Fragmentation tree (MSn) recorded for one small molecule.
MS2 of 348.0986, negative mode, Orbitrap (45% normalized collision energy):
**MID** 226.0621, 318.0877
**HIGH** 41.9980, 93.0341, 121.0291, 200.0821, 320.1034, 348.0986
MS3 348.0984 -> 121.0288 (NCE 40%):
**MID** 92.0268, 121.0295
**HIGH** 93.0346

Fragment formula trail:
C19H14N3O4- -(C12H9N3O2)-> C7H5O2-
ADDUCT: [M-H]-
FORMULA: C19H15N3O4
SMILES: Cn1nc(-c2ccc(NC(=O)c3ccc4c(c3)OCO4)cc2)ccc1=O
